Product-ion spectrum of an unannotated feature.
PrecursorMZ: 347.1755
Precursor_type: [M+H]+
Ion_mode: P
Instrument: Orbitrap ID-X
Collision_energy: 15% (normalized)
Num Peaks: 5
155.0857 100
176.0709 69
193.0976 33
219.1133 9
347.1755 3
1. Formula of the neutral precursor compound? C22H22N2O2
2. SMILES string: CC(=O)Nc1ccc(C)c(C(=O)NC(C)c2cccc3ccccc23)c1
3. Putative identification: PLpro inhibitor
